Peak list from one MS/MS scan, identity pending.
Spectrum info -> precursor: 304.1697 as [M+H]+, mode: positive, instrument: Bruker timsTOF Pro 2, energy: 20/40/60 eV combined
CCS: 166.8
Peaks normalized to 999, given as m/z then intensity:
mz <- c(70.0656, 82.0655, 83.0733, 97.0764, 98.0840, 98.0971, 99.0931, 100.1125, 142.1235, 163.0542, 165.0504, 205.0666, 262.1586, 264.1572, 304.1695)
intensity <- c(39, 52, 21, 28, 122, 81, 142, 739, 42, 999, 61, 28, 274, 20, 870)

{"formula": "C13H25N3O3S", "groups": "amide; sulfonamide; piperidine", "name": "1-{4-[(4-methylpiperidin-1-yl)sulfonyl]-1,4-diazepan-1-yl}ethan-1-one", "smiles": "CC(=O)N1CCCN(S(=O)(=O)N2CCC(C)CC2)CC1"}
